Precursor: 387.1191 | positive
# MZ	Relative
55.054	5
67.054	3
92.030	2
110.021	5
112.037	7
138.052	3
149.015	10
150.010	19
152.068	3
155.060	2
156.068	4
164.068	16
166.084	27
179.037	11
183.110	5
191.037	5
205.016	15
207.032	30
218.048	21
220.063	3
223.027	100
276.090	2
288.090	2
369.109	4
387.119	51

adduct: [M+H]+
candidate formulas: C13H23ClF4O6 (-0.3 ppm), C17H18ClF3N4O (-0.8 ppm), C20H16F6O (+3.3 ppm); 78 CHNOPSFCl formulas within 5 ppm
formula: C17H18ClF3N4O
fragments: 218.048 C11H9ClN3+; 207.032 C10H8ClN2O+; 205.016 C10H6ClN2O+; 183.110 C7H14F3N2+; 179.037 C9H8ClN2+; 166.084 C7H11F3N+; 164.068 C7H9F3N+; 112.037 C3H5F3N+
smiles: O=C(NCC1CCN(CC(F)(F)F)C1)c1cc(-c2ccccc2Cl)n[nH]1
instrument: Orbitrap ID-X
collision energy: merged NCE 20/30/45/60
